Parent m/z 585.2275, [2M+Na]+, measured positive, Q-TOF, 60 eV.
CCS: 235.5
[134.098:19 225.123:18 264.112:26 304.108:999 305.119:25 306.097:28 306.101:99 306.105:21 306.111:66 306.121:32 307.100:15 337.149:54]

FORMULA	C15H20ClNO2
SMILES	Cc1cc(Cl)cc(C(=O)N2CCCC2C(C)(C)O)c1
